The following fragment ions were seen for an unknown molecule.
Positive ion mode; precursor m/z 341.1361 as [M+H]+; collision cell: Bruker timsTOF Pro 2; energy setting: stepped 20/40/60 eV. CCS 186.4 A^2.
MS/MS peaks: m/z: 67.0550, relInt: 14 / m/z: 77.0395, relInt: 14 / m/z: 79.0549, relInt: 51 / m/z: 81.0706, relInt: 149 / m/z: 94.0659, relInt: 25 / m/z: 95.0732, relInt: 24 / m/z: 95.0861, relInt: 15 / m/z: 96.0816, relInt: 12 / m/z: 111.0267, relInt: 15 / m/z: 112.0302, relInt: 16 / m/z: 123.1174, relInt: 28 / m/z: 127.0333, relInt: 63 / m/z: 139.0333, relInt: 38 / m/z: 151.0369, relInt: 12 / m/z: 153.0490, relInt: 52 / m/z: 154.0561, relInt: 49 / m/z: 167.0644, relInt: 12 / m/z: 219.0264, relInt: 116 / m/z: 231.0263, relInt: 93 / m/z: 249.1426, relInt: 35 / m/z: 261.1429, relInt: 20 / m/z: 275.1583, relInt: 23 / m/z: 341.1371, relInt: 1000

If [M+H]+ is correct, the neutral compound is 341.1361 - 1.0073 = 340.1288 Da.
Formula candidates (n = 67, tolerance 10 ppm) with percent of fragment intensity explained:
C14H18F2N6S +1.9 ppm, 94%
C16H24N2O2S2 +2.7 ppm, 100%
C13H20ClF3N4O +3.1 ppm, 96%
C12H20F3N4O2P +3.6 ppm, 97%
C11H16F4N6O2 +5.1 ppm, 96%
With C16H24N2O2S2, the peak at m/z 275.1583 becomes C16H23N2S+; with C12H20F3N4O2P it stays unassigned.
The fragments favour C16H24N2O2S2 (+2.7 ppm; RDBE 6).
Identify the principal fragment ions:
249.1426 C14H21N2S+, loss of C2H4O2S
154.0561 C7H10N2S+, loss of C9H15O2S
153.0490 C7H9N2S+, loss of C9H16O2S
139.0333 C6H7N2S+, loss of C10H18O2S
127.0333 C5H7N2S+, loss of C11H18O2S
81.0706 C6H9+, loss of C10H16N2O2S2
79.0549 C6H7+, loss of C10H18N2O2S2
The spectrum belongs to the C16H24N2O2S2 compound O=S1(=O)CCC(c2csc(NCC3CCC4(CC3)CC4)n2)C1.
